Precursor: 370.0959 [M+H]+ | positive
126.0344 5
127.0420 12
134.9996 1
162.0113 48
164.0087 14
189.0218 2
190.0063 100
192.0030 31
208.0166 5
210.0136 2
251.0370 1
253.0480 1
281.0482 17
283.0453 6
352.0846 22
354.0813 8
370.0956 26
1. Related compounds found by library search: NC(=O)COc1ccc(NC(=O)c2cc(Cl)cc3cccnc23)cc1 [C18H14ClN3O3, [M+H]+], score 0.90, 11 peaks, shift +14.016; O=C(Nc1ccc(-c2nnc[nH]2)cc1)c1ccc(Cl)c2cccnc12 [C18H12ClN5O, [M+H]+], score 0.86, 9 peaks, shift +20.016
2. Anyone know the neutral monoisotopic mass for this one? 369.0880
3. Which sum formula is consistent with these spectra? C19H16ClN3O3
4. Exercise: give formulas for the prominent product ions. 352.0846 C19H15ClN3O2+; 190.0063 C10H5ClNO+; 162.0113 C9H5ClN+
5. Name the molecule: N-[4-(2-carbamoylethoxy)phenyl]-6-chloroquinoline-8-carboxamide
6. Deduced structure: NC(=O)CCOc1ccc(NC(=O)c2cc(Cl)cc3cccnc23)cc1
7. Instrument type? Bruker timsTOF Pro 2
8. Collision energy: 20/40/60 eV combined
9. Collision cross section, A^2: 195.9
